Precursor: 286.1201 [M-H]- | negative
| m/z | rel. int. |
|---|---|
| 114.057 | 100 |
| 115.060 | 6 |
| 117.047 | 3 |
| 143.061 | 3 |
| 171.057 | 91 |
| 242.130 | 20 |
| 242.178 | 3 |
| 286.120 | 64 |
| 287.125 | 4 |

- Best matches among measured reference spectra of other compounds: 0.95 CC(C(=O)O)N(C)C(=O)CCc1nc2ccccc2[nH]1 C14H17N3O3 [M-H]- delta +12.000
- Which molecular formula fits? C15H17N3O3
- Which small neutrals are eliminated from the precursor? CO2 (carbon dioxide) to 242.130
- Putative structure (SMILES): O=C(O)C1CCCN1C(=O)CCc1nc2ccccc2[nH]1
- Which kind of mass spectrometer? Bruker timsTOF Pro 2
- Collision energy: 20 eV
- CCS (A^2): 166.9
